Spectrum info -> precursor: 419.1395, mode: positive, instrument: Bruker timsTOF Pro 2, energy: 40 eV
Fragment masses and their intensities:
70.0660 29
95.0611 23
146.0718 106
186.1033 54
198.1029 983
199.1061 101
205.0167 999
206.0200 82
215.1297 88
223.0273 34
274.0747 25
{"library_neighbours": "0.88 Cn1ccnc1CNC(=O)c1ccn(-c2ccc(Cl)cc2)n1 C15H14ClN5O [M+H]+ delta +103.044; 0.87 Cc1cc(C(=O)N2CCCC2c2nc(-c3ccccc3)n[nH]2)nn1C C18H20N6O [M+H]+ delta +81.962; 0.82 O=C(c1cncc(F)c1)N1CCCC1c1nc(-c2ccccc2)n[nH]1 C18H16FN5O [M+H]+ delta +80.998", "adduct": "[M+H]+", "formula": "C22H19ClN6O", "fragments": "215.1297 C12H15N4+, 205.0167 C10H6ClN2O+, 198.1029 C12H12N3+, 186.1033 C11H12N3+, 146.0718 C8H8N3+", "diagnostic_ions": "70.0660 = pyrrolinium (proline/pyrrolidine immonium)", "rdbe": "16", "smiles": "O=C(c1cc(-c2ccccc2Cl)[nH]n1)N1CCCC1c1nc(-c2ccccc2)n[nH]1", "name": "5-{1-[5-(2-chlorophenyl)-1H-pyrazole-3-carbonyl]pyrrolidin-2-yl}-3-phenyl-1H-1,2,4-triazole"}
